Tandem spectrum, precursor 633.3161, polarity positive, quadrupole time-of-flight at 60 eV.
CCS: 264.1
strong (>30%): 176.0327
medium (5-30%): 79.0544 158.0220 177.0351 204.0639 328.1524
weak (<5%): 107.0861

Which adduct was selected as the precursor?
[2M+Na]+
What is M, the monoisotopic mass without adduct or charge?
305.1627
Formula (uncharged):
C17H23NO4
Report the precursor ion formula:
C34H46N2NaO8+
Assign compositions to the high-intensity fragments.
328.1524 C17H23NNaO4+; 204.0639 C9H11NNaO3+; 176.0327 C7H7NNaO3+; 158.0220 C7H5NNaO2+; 107.0861 C8H11+; 79.0544 C6H7+
Functional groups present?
ester, pyridine
Tentative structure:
CCOC1CC(OC(=O)c2ccc(C)[nH]c2=O)C12CCCC2
Proposed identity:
3-ethoxyspiro[3.4]octan-1-yl 6-methyl-2-oxo-1,2-dihydropyridine-3-carboxylate
